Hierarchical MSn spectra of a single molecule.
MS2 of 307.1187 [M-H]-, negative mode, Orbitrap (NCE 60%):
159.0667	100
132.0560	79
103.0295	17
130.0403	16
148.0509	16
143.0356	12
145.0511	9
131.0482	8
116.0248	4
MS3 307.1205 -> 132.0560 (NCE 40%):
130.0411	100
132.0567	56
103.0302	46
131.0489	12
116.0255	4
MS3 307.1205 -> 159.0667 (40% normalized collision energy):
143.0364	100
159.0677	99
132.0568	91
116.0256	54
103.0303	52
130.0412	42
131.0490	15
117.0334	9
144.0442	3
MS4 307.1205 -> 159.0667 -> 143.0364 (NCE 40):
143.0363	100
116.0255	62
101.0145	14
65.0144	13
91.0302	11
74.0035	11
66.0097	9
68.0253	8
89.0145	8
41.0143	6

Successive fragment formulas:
C17H15N4O2- -(C10H9NO2)-> C7H6N3-
C17H15N4O2- -(C9H8O2)-> C8H7N4- -(CH4)-> C7H3N4-
FORMULA: C17H16N4O2
SMILES: OC(CNc1ncnc2ncccc12)c1ccc2c(c1)CCO2
